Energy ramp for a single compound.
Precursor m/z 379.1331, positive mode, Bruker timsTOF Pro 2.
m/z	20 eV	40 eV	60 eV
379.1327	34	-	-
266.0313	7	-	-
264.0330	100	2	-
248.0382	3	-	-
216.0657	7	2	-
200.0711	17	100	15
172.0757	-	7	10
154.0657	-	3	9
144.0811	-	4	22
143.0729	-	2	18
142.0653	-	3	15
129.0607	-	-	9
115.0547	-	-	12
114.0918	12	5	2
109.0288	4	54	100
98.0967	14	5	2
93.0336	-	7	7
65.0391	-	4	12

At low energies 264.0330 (C12H10NO4S+) dominates the spectrum; 109.0288 (C6H5O2+) does so at high energies.
What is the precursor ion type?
[M+H]+
Best-fit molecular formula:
C18H22N2O5S
Deduced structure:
c1cc(C)oc1C(=O)Nc1ccc(S(=O)(=O)N2CC(C)OC(C)C2)cc1
Which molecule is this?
N-{4-[(2,6-dimethylmorpholin-4-yl)sulfonyl]phenyl}-5-methylfuran-2-carboxamide
